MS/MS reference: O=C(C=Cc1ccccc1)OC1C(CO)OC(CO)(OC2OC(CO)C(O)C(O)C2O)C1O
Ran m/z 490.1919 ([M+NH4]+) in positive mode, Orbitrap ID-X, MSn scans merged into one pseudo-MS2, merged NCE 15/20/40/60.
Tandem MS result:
43.018;0.08 (C2H3O+)
51.023;0.06 (C4H3+)
53.039;0.08 (C4H5+)
57.033;0.04 (C3H5O+)
69.033;0.09 (C4H5O+)
71.013;0.19 (C3H3O2+)
71.049;0.02 (C4H7O+)
77.039;0.05 (C6H5+)
81.033;0.08 (C5H5O+)
85.028;0.15 (C4H5O2+)
97.028;1.00 (C5H5O2+)
99.044;0.03 (C5H7O2+)
103.054;0.22 (C8H7+)
109.028;0.06 (C6H5O2+)
127.039;0.14 (C6H7O3+)
131.049;0.18 (C9H7O+)
145.049;0.25 (C6H9O4+)
293.102;0.78 (C15H17O6+)
